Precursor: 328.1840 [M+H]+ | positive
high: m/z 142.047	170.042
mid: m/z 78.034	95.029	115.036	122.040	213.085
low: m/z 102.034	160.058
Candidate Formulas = C18H27ClFNO (+0.6 ppm), C16H23F2N3O2 (+2.7 ppm), C16H26FN3OS (-4.1 ppm), C18H30ClNS (-6.2 ppm), C11H21F4N7 (-8.4 ppm); 29 CHNOPSFCl formulas within 10 ppm
Formula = C16H23F2N3O2
Precursor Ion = C16H24F2N3O2+
Fragments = 170.042 C8H6F2NO+; 142.047 C7H6F2N+; 122.040 C7H5FN+
Groups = amide; tertiary amine; pyridine; morpholine
Smiles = c1cc(C(=O)NCCN2CCOC(CC)C2)cnc1C(C)(F)F
Instrument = Bruker timsTOF Pro 2
Collision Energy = 60 eV
Ccs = 183.6
